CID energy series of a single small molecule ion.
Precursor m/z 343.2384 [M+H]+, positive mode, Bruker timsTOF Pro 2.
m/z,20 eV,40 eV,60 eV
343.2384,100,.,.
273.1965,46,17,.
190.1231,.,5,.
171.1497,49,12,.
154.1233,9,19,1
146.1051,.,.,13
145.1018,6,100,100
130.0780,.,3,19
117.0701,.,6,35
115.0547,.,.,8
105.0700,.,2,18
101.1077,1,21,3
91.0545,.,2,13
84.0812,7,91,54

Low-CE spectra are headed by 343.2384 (C21H31N2O2+); high-CE spectra are headed by 145.1018 (C11H13+).
1. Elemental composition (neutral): C21H30N2O2
2. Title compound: N-[1-(2-methylpropanoyl)piperidin-4-yl]-2-(5,6,7,8-tetrahydronaphthalen-2-yl)acetamide
3. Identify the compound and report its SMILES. CC(C)C(=O)N1CCC(NC(=O)Cc2ccc3c(c2)CCCC3)CC1
